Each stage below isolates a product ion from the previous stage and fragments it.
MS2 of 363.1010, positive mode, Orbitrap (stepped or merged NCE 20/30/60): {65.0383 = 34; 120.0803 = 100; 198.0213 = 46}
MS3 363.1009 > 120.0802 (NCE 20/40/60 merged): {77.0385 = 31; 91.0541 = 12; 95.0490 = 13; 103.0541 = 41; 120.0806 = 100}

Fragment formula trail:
C17H19N2O5S+ -(C9H9NO5S)-> C8H10N+
The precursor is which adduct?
[M+H]+
What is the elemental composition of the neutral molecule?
C17H18N2O5S
Which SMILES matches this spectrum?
CC(=O)Nc1ccc(S(=O)(=O)NC(Cc2ccccc2)C(=O)O)cc1
